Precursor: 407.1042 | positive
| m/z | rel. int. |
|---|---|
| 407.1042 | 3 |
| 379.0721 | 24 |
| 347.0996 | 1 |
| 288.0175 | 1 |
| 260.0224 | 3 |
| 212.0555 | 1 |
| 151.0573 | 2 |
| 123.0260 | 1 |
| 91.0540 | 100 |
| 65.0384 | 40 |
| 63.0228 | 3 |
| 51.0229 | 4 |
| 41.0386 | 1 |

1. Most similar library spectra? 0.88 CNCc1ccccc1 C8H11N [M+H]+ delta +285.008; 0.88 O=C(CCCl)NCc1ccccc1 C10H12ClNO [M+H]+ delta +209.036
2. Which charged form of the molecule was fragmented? [M+H]+
3. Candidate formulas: C12H24FN2O8PS (-1.4 ppm), C20H17F3N2O2S (+1.6 ppm), C13H22Cl2F2N4O4 (-4.2 ppm); 107 CHNOPSFCl formulas within 5 ppm
4. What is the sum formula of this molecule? C20H17F3N2O2S
5. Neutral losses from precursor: C2H4 (ethylene) to 379.0721
6. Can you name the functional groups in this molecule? benzene ring; pyrimidine; trifluoromethyl
7. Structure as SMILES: CC[S+]([O-])c1nc(-c2cccc(OCc3ccccc3)c2)cc(C(F)(F)F)n1
8. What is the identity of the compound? BETP
9. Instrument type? Orbitrap ID-X, MSn scans merged into one pseudo-MS2
10. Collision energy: NCE 20/30/40/60 merged
